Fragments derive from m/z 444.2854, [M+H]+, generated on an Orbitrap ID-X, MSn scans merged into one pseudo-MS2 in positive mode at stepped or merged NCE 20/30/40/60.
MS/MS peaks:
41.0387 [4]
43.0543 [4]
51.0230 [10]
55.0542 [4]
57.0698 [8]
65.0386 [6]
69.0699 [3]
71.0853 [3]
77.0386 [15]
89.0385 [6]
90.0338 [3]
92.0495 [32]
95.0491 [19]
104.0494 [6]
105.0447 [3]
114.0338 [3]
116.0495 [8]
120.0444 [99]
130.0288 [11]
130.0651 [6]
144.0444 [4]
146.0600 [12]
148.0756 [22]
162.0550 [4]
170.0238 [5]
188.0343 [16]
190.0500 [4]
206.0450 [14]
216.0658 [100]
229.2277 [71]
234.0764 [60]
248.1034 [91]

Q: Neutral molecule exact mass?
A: 443.2784
Q: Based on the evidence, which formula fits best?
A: C25H37N3O4
Q: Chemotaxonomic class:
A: Organoheterocyclic compounds > Quinolines and derivatives > Quinoline carboxamides
Q: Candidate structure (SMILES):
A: CCCCCCCCCCCCC(=O)NNC(=O)c1c(O)c2ccccc2n(CC)c1=O
